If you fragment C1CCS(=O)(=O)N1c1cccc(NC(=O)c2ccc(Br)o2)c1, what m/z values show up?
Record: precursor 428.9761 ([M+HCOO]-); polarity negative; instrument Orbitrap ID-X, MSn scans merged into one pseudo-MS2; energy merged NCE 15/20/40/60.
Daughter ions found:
tall (30-100%) at m/z 78.919 [Br-]; 382.971 [C14H12BrN2O4S-].
medium (5-30%) at m/z 63.962 [O2S-]; 90.986 [C2H3O2S-].
short (0-5%) at m/z 65.003 [C4HO-].
